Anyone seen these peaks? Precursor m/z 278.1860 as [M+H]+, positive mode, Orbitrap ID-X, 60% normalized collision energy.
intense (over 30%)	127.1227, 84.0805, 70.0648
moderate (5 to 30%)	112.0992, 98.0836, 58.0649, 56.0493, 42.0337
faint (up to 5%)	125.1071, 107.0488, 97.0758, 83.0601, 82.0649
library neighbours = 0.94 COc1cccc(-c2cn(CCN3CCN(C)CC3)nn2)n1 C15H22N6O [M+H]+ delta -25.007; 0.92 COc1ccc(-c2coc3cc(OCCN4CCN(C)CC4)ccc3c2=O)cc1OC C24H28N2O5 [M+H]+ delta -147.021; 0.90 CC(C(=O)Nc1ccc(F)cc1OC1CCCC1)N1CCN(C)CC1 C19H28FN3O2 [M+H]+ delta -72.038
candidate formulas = C15H23N3O2 (-1.1 ppm), C10H24ClN7 (+2.0 ppm), C8H23N9S (-3.6 ppm), C8H20FN9O (+4.5 ppm)
formula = C15H23N3O2
precursor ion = C15H24N3O2+
groups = amide; phenol; tertiary amine; benzene ring; piperazine
smiles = CC(C(=O)NCc1cccc(O)c1)N1CCN(C)CC1
